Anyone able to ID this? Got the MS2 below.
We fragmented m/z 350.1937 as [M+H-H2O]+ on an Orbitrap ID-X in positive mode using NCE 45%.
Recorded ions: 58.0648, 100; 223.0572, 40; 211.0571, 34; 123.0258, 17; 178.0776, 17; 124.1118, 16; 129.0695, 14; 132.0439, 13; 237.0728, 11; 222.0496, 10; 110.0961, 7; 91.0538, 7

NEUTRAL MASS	367.1970
PRECURSOR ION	C23H28NS+
FORMULA	C23H29NOS
RDBE	10
SMILES	CN(C)CC1CCCCC1C1(O)c2ccccc2CSc2ccccc21
